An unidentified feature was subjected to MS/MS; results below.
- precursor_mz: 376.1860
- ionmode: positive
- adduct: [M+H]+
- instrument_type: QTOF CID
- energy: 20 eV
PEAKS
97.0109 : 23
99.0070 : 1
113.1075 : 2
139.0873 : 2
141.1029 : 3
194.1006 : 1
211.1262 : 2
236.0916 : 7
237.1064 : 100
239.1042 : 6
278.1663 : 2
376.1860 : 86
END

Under [M+H]+, neutral M equals 376.1860 - 1.0073 = 375.1787 Da.
Elemental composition C20H26FN3OS (+1.8 ppm, RDBE 9), picked from 71 formulas within 10 ppm.
Candidate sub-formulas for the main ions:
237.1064 C12H17N2OS+, loss of C8H10FN
97.0109 C5H5S+, loss of C15H22FN3O
Our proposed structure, O=C(NCCc1ccccc1F)NCC1CCN(Cc2cccs2)CC1, matches the formula C20H26FN3OS.
